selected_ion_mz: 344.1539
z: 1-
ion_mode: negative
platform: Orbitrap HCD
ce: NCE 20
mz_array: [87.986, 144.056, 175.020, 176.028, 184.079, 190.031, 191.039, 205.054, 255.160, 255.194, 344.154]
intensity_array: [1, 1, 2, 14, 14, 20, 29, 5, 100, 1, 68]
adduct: [M-H]-
neutral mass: 345.1623
fragments: 205.054 C9H9N4S-; 191.039 C8H7N4S-
formula: C17H23N5OS
smiles: CC1CCCCC1NC(=O)CSc1nnc(-c2ccccc2)n1N
